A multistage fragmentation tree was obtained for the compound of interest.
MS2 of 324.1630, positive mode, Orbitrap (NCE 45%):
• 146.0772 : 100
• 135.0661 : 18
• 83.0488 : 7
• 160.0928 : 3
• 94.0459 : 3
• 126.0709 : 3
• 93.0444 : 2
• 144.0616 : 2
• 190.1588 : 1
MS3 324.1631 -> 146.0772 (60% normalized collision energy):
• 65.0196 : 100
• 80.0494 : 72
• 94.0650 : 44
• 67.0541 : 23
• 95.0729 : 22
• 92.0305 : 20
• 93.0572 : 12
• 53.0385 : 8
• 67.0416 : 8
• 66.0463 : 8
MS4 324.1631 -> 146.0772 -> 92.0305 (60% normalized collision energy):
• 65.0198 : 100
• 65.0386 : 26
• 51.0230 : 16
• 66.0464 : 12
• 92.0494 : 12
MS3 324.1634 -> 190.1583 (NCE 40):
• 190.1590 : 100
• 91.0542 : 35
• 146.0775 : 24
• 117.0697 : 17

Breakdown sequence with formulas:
C15H20F2N5O+ -(C8H10N4O)-> C7H10F2N+ -(C4H6)-> C3H4F2N+
How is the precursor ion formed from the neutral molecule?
[M+H]+
Composition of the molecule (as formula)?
C15H19F2N5O
Which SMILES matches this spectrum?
Cc1cncnc1-c1noc(CC2CCN(CC(F)F)CC2)n1
